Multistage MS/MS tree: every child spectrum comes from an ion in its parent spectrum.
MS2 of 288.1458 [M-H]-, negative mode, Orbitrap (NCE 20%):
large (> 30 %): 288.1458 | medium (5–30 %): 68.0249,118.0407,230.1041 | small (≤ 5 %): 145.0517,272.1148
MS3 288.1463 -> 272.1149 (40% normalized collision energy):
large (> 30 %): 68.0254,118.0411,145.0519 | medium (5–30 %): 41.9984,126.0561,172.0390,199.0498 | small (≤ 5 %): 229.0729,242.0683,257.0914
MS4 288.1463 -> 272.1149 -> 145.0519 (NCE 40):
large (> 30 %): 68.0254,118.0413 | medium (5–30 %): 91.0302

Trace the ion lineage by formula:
C14H18N5O2- -(CH4)-> C13H14N5O2- -(C6H9NO2)-> C7H5N4-
Question: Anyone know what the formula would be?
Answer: C14H19N5O2
Question: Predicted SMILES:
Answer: CC(C)(O)C(C)(C)NC(=O)c1ccc(-n2cncn2)nc1
